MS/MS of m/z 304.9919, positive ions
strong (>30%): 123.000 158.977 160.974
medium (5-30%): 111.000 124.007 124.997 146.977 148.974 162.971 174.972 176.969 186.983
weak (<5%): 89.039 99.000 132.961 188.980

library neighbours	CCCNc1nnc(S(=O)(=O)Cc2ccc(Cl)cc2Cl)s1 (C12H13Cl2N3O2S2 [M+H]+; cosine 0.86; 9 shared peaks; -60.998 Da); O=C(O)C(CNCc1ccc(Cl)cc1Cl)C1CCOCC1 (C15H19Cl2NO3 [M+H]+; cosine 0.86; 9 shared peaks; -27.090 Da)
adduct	[M+H]+
formula	C11H10Cl2N2O2S
rdbe	7
groups	benzene ring, pyrazole, aryl chloride
smiles	Cc1ccn(S(=O)(=O)c2cc(C)c(Cl)cc2Cl)n1
instrument	Bruker timsTOF Pro 2
collision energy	40 eV
ccs	159.2
